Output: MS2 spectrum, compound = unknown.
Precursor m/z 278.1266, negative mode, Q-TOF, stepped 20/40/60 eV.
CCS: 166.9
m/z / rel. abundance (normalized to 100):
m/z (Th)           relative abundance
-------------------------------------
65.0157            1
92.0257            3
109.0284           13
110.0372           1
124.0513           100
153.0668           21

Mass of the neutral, [M-H]- basis: 278.1266 + 1.0073 = 279.1339 Da
13 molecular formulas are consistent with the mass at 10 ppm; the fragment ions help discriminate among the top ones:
C9H18FN5O4 -1.5 ppm, 98%
C12H17N5O3 +2.6 ppm, 100%
C10H22N3O4P -3.3 ppm, 98%
C7H18ClN9O +5.7 ppm, 98%
C9H21N5O3S -9.4 ppm, 98%
Parsimony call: C12H17N5O3 (+2.6 ppm, RDBE 7) beats C9H18FN5O4, which covers the fragments equally but needs more heteroatom kinds.
Top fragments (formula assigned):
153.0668 C7H9N2O2-, loss of C5H7N3O
124.0513 C5H6N3O-, loss of C7H10N2O2
109.0284 C6H5O2-, loss of C6H11N5O
Cleavage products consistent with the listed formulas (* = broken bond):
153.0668 *C(=O)NC1CCCCNC1=O
124.0513 *Nc1ccnc(OC)n1
The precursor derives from 3-(2-methoxypyrimidin-4-yl)-1-(2-oxoazepan-3-yl)urea (C12H17N5O3), SMILES COc1nccc(NC(=O)NC2CCCCNC2=O)n1.
